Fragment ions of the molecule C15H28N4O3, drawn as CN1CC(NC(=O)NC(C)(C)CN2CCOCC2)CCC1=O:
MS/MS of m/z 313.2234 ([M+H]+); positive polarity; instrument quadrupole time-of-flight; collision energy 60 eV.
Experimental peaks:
142.1233	100.0
112.0764	72.4
86.0607	45.0
127.0997	34.9
84.0817	22.1
82.0659	14.5
98.0969	11.6
115.0872	10.9
126.0921	7.7
96.0816	7.7
98.0608	7.0
110.0716	6.8
